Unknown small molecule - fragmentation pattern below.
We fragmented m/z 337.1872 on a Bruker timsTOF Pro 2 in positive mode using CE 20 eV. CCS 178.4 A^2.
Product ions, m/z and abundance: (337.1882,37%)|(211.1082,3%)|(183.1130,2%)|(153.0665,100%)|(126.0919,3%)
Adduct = [M+H]+
Neutral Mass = 336.1798
Precursor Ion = C16H25N4O4+
Fragments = 211.1082 C10H15N2O3+, 153.0665 C7H9N2O2+
Formula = C16H24N4O4
Smiles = C12COCCC1(C(=O)NC)CN(C(=O)c1c(C)nn(C)c1OC)C2
